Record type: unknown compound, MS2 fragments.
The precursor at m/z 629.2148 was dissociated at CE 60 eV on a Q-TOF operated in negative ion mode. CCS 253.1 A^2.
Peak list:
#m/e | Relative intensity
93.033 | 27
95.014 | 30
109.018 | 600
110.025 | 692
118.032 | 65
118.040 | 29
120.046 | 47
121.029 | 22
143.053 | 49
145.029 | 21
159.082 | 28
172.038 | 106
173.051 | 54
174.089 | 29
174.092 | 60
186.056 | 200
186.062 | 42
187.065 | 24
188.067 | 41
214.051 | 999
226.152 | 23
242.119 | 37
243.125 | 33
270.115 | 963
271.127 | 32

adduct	[2M-H]-
formula	C17H17NO5
smiles	CC1(C)CC(NC(=O)c2ccc(C(=O)O)o2)c2ccccc2O1
